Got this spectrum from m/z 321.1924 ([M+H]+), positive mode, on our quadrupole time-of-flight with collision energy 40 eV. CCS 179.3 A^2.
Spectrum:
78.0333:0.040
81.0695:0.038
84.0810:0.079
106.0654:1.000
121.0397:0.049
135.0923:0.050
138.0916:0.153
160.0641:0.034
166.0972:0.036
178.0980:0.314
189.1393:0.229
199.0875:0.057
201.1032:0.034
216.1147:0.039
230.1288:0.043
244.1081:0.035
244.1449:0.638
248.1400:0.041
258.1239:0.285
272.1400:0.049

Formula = C16H24N4O3
Smiles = CCNC(=O)c1ccc(N2CCCC(O)(CC(=O)NC)C2)nc1
